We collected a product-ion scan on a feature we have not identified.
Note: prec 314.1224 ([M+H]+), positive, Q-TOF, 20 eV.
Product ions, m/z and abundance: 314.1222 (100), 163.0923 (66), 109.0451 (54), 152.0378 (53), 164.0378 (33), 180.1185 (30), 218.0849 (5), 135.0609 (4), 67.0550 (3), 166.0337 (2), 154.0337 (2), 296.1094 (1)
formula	C15H20FNO3S
smiles	CCS(=O)(=O)CC(=O)N1CCCC1Cc1ccc(F)cc1
